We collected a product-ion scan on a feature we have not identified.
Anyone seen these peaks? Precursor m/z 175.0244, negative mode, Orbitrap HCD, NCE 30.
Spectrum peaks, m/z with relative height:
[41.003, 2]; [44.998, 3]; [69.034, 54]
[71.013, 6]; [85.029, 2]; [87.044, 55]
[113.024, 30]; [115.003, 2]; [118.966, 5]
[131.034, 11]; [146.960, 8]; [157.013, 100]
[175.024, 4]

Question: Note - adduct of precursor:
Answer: [M-H]-
Question: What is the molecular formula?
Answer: C6H8O6
Question: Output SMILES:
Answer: O=C(O)CC(CC(=O)O)C(=O)O
Question: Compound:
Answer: Tricarballylic acid
